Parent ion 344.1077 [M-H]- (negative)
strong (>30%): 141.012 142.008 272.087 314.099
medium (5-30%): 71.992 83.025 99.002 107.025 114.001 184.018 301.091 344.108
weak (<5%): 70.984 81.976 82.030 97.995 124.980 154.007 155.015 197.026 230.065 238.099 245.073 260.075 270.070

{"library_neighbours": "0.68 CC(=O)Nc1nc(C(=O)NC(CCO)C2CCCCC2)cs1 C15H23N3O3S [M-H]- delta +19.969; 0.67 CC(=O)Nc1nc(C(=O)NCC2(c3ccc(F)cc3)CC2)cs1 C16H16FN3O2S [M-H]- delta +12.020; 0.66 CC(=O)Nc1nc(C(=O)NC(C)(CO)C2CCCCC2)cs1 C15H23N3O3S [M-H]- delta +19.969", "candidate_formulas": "C17H19N3O3S (+0.8 ppm), C10H25ClN5O2PS (-1.5 ppm), C14H17F6NO2 (-4.0 ppm), C12H25FNO5PS (-7.3 ppm), C14H29Cl2NS2 (+9.1 ppm); 71 CHNOPSFCl formulas within 10 ppm", "formula": "C17H19N3O3S", "precursor_ion": "C17H18N3O3S-", "smiles": "CC(=O)Nc1nc(C(=O)N2CCC(CO)(c3ccccc3)C2)cs1", "instrument": "Bruker timsTOF Pro 2", "collision_energy": "40 eV", "ccs": "182.5"}
